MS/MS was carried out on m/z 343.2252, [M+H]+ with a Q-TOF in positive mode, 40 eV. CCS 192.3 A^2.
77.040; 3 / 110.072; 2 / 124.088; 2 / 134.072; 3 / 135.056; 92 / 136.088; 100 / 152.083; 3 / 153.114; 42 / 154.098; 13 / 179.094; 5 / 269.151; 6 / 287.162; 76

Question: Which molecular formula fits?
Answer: C18H26N6O
Question: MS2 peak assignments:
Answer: 287.162 C14H19N6O+, 136.088 C7H10N3+, 135.056 C7H7N2O+
Question: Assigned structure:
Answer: Cc1nnc2n1CC(NC(=O)c1cc(C3CC3)n(C(C)(C)C)n1)CC2
